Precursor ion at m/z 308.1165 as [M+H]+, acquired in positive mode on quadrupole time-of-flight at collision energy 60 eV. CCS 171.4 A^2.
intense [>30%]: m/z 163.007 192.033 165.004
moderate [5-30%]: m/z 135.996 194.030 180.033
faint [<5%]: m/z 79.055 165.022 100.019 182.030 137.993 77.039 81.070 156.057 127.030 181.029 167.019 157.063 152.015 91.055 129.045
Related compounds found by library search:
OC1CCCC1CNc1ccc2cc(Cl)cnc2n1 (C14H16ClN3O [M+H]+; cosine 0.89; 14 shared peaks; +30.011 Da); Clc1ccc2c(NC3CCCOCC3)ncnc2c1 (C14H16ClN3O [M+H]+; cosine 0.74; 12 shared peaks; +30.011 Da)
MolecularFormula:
C15H18ClN3O2
What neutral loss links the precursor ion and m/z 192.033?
C6H12O2
Structural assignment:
OC1(CCNc2ccc3cc(Cl)cnc3n2)CCOCC1
